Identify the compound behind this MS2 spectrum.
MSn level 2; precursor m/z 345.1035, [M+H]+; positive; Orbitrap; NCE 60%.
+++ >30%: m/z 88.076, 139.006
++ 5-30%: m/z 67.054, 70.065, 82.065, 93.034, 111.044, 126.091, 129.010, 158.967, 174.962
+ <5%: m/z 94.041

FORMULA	C15H21ClN2O3S
SMILES	O=S(=O)(NCC1(N2CCOCC2)CCC1)c1ccccc1Cl
